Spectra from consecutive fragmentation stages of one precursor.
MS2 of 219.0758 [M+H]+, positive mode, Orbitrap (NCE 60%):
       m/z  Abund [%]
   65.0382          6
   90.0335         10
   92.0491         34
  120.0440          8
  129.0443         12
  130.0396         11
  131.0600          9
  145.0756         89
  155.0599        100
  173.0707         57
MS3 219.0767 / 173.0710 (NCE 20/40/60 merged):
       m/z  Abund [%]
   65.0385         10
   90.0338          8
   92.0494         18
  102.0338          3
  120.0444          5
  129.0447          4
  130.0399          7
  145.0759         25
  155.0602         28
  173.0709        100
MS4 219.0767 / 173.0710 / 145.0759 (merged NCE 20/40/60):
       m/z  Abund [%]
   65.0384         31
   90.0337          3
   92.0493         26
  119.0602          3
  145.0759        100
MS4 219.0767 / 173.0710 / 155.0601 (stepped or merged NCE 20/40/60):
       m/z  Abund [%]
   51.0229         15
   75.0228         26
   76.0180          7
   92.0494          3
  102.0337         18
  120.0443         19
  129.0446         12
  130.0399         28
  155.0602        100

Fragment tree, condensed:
C11H11N2O3+, minus CH2O2 gives C10H9N2O+, minus CO gives C9H9N2+
C11H11N2O3+, minus CH2O2 gives C10H9N2O+, minus H2O gives C10H7N2+
- What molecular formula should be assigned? C11H10N2O3
- Proposed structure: O=C(O)CCc1nc2ccccc2[nH]c1=O
